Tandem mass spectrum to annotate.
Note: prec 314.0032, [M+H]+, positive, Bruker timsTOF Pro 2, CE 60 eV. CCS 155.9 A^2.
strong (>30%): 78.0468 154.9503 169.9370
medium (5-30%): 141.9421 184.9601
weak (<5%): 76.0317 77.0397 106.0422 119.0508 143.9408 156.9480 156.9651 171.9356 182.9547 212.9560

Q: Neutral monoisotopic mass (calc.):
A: 312.9950
Q: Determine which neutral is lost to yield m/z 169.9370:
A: C6H10NO3
Q: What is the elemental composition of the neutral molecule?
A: C12H12BrNO4
Q: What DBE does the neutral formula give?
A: 7
Q: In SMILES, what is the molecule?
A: COc1ccc(Br)c(C(=O)NC2(C(=O)O)CC2)c1
Q: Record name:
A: 1-(2-bromo-5-methoxybenzamido)cyclopropane-1-carboxylic acid
